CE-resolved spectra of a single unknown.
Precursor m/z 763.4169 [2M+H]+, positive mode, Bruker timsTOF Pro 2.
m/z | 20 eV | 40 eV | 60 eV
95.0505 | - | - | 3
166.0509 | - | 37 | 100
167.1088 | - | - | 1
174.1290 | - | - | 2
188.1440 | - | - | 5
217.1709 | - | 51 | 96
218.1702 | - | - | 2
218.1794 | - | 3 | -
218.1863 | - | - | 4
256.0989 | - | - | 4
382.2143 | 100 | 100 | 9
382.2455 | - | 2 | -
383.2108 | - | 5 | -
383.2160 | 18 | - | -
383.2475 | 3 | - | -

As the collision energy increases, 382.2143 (C22H28N3O3+) gives way to 166.0509 (C8H8NO3+) as the dominant ion.
Write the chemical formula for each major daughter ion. 382.2143 C22H28N3O3+; 217.1709 C14H21N2+; 166.0509 C8H8NO3+. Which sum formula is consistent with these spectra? C22H27N3O3. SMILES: Cc1cc(O)cc(=O)n1CC(=O)N1CCC2(CCN(Cc3ccccc3)C2)C1.
